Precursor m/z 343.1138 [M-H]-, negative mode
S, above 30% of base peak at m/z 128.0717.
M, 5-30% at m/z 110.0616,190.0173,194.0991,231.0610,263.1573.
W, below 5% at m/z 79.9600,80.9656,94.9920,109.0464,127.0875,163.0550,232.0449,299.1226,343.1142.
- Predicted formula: C15H21FN2O4S
- Which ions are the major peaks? 231.0610 C9H12FN2O2S-, 190.0173 C6H8NO4S-, 128.0717 C6H10NO2-, 110.0616 C6H8NO-, 94.9920 H3N2O2S-
- Loss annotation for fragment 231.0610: C6H8O2
- Best-matching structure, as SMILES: O=C(O)C1CCCN(S(=O)(=O)NCCCc2cccc(F)c2)C1
- Any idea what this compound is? 1-{[3-(3-fluorophenyl)propyl]sulfamoyl}piperidine-3-carboxylic acid
- Instrument: Bruker timsTOF Pro 2
- Energy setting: 40 eV
- Collision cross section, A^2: 176.2
